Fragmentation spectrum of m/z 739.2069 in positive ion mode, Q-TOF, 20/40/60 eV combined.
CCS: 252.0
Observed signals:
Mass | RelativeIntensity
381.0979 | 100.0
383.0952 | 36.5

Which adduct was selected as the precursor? [2M+Na]+. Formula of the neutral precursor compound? C19H19ClN2O3.
